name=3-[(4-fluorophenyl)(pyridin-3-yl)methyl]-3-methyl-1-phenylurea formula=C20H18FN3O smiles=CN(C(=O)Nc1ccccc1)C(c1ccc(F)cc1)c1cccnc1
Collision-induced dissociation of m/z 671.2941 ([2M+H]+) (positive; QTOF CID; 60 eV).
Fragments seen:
high [> 30 %]: 186.0708 [C12H9FN+], 217.1131 [C13H14FN2+], 336.1504 [C20H19FN3O+] | mid [5–30 %]: 80.0497 [C5H6N+], 138.0694 [C8H9FN+] | low [≤ 5 %]: 204.0812
